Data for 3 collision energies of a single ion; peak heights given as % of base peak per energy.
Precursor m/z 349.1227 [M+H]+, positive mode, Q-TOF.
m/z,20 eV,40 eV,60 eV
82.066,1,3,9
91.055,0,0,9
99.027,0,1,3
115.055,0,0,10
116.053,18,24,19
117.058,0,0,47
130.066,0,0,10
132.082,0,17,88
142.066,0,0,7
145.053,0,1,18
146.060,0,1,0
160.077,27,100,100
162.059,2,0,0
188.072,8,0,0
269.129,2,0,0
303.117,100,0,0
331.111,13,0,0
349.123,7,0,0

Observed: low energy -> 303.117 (C16H19N2O2S+) base peak; high energy -> 160.077 (C10H10NO+) base peak.
Fragments: 331.111 C17H19N2O3S+, 303.117 C16H19N2O2S+, 160.077 C10H10NO+, 145.053 C9H7NO+, 132.082 C9H10N+, 117.058 C8H7N+, 116.053 C5H10NS+, 115.055 C9H7+
Formula: C17H20N2O4S
Smiles: C1(=O)CC(C(=O)NC2(C(=O)O)CCSCC2)c2ccccc2N1C
